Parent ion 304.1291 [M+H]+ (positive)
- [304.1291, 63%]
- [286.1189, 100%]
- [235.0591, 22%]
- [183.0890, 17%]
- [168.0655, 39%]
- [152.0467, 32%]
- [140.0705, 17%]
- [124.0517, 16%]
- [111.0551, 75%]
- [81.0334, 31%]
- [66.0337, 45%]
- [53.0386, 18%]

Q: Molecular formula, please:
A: C15H17N3O4
Q: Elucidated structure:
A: COc1cc(NC(=O)c2cncc(C)n2)cc(OC)c1OC
Q: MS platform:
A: Orbitrap ID-X, MSn scans merged into one pseudo-MS2
Q: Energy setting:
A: stepped or merged NCE 20/30/40/60
